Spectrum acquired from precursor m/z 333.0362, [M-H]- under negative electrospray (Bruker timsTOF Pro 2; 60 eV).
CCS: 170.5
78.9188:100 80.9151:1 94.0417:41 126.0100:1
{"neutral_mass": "334.0429", "formula": "C14H15BrN4O", "groups": "amide, benzene ring, aryl bromide", "smiles": "c1cnc(NCCNC(=O)c2cc(Br)ccc2C)cn1", "name": "5-bromo-2-methyl-N-{2-[(pyrazin-2-yl)amino]ethyl}benzamide"}
